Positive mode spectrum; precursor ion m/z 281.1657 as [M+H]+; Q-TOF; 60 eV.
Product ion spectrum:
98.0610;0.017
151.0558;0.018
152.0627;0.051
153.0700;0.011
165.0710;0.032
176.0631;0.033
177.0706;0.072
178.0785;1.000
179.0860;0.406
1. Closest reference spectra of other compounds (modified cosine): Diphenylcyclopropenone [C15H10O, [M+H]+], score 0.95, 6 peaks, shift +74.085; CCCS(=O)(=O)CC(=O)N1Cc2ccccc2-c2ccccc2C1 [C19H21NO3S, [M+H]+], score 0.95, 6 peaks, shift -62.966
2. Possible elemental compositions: C16H25O2P (-2.8 ppm), C18H20N2O (+3.1 ppm), C8H18F2N8O (+4.5 ppm), C10H24N4O3S (+5.4 ppm); 14 CHNOPSFCl formulas within 10 ppm
3. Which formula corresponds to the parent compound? C18H20N2O
4. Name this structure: 4-amino-1-{9-azatricyclo[9.4.0.0,2,7]pentadeca-1(15),2,4,6,11,13-hexaen-9-yl}butan-1-one
5. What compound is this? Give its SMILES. NCCCC(=O)N1Cc2ccccc2-c2ccccc2C1
